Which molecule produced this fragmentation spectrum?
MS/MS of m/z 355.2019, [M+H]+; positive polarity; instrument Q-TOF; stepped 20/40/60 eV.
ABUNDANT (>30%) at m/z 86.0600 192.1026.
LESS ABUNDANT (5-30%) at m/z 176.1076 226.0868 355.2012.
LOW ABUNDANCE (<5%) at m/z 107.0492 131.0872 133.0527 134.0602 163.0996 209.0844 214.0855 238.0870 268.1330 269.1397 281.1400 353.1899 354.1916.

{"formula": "C21H26N2O3", "smiles": "CCNC(=O)COc1ccc(CN2CC(C)(C)Oc3ccccc32)cc1"}
